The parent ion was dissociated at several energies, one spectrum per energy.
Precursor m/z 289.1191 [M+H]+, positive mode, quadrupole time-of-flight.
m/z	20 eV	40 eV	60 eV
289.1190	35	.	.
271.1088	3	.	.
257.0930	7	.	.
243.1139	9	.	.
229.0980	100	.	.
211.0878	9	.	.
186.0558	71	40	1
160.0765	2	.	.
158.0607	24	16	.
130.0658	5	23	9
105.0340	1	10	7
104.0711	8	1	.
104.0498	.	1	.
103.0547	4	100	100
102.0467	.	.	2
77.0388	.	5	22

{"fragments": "229.0980 C13H13N2O2+; 186.0558 C11H8NO2+; 158.0607 C10H8NO+; 130.0658 C9H8N+; 77.0388 C6H5+", "formula": "C15H16N2O4", "smiles": "COC(=O)C(C)NC(=O)Cc1coc(-c2ccccc2)n1"}
